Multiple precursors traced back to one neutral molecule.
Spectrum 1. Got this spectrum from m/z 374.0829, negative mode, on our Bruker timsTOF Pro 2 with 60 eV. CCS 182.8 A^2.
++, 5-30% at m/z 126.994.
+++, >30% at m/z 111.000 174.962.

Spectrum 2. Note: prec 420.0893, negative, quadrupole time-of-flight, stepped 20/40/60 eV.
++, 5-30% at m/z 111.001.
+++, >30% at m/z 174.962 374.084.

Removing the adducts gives 375.0902 from 374.0829 as [M-H]-, 375.0911 from 420.0893 as [M+HCOO]-.
{"formula": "C16H22ClNO5S", "fragments": "from the [M-H]- precursor, 174.962 C6H4ClO2S-; 111.000 C6H4Cl-", "name": "3-(3-chlorobenzenesulfonyl)-N-{[4-(hydroxymethyl)oxan-4-yl]methyl}propanamide", "smiles": "O=C(CCS(=O)(=O)c1cccc(Cl)c1)NCC1(CO)CCOCC1"}
